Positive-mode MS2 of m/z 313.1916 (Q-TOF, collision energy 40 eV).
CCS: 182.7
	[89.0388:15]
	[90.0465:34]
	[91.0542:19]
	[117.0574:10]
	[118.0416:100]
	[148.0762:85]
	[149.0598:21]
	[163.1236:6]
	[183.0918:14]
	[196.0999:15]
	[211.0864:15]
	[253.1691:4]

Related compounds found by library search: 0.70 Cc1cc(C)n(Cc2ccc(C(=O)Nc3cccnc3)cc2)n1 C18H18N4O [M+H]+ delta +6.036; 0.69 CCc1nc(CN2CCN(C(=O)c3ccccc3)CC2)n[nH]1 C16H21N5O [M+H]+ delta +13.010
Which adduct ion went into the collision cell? [M+H]+
Predicted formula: C19H24N2O2
Product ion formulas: 148.0762 C9H10NO+; 118.0416 C8H6O+; 90.0465 C7H6+
Identify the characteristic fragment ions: 91.0542 = benzyl/tropylium
IHD? 9
SMILES: COCc1ccc(C(=O)N(CC(C)(C)C)c2cccnc2)cc1
